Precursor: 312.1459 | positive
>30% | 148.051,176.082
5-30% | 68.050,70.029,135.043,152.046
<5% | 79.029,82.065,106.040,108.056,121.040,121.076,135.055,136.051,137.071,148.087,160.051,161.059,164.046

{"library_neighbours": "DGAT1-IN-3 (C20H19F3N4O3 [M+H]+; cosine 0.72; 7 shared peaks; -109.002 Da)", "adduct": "[M+H]+", "neutral_mass": "311.1382", "formula": "C16H17N5O2", "rdbe": "11", "smiles": "O=C(Nc1cnc(CC2CC2)nc1)c1cc(=O)[nH]c(C2CC2)n1", "instrument": "Orbitrap ID-X", "collision_energy": "NCE 60%"}
